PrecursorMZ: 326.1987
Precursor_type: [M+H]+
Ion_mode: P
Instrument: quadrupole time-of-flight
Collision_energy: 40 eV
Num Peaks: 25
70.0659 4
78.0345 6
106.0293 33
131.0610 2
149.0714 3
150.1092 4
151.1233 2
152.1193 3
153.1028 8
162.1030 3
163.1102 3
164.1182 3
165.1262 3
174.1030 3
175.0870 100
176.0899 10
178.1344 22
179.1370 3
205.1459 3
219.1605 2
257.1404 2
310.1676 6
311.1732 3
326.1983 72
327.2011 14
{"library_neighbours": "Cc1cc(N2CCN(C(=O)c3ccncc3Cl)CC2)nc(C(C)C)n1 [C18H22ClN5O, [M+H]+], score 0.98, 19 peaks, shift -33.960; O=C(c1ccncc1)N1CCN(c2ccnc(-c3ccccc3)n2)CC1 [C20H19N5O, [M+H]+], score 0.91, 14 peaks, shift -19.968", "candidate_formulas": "C15H32FNOS2 (+1.5 ppm), C18H23N5O (+3.6 ppm), C14H28FNO6 (+4.2 ppm), C13H29FN3O3P (-5.0 ppm); 19 CHNOPSFCl formulas within 10 ppm", "formula": "C18H23N5O", "precursor_ion": "C18H24N5O+", "fragments": "310.1676 C17H20N5O+; 178.1344 C10H16N3+; 175.0870 C10H11N2O+; 106.0293 C6H4NO+; 78.0345 C5H4N+", "smiles": "Cc1cc(N2CCN(C(=O)c3ccncc3)CC2)nc(C(C)C)n1", "name": "4-methyl-2-(propan-2-yl)-6-[4-(pyridine-4-carbonyl)piperazin-1-yl]pyrimidine"}
